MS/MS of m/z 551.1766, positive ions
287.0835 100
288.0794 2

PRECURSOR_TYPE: [2M+Na]+. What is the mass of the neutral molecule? 264.0932. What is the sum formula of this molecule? C13H16N2O2S. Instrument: Bruker timsTOF Pro 2. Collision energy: 20/40/60 eV combined. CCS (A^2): 229.7.
